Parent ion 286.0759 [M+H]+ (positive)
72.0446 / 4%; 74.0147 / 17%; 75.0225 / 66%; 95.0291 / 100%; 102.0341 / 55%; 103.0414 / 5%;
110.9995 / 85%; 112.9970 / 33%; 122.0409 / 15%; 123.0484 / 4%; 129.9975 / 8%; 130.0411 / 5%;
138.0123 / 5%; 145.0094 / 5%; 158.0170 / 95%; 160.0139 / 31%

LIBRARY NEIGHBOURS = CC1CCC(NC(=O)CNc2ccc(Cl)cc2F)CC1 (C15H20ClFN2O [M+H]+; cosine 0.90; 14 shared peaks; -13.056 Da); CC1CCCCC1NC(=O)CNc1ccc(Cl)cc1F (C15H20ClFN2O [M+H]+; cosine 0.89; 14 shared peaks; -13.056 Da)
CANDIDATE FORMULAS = C12H13ClFN3O2 (+2.1 ppm), C8H15NO10 (-3.4 ppm), C10H18ClFNO3P (-3.7 ppm), C8H11F4N5S (+5.2 ppm); 34 CHNOPSFCl formulas within 10 ppm
FORMULA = C12H13ClFN3O2
FRAGMENTS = 158.0170 C7H6ClFN+; 129.9975 C6H4ClF+; 122.0409 C7H5FN+; 110.9995 C6H4Cl+; 103.0414 C7H5N+; 102.0341 C7H4N+; 95.0291 C6H4F+; 75.0225 C6H3+
RDBE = 7
SMILES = O=C1CN(C(=O)CNc2c(F)cccc2Cl)CCN1
INSTRUMENT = Bruker timsTOF Pro 2
COLLISION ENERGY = 60 eV
CCS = 163.0
